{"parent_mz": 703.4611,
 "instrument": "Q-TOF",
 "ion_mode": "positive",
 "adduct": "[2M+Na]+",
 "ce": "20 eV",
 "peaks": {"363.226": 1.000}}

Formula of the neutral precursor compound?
C18H32N2O4
Annotated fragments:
363.226 C18H32N2NaO4+
